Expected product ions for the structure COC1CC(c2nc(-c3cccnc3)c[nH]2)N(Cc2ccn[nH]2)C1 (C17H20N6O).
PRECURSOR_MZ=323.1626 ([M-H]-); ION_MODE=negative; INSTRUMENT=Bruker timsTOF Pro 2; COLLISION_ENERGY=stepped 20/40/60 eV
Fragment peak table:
strong (over 30%): m/z 243.125 [C13H15N4O-]
medium (5 to 30%): m/z 169.052 [C9H5N4-], 184.088 [C11H10N3-], 209.083 [C12H9N4-], 211.099 [C12H11N4-], 323.161 [C17H19N6O-]
weak (up to 5%): m/z 185.083 [C10H9N4-]
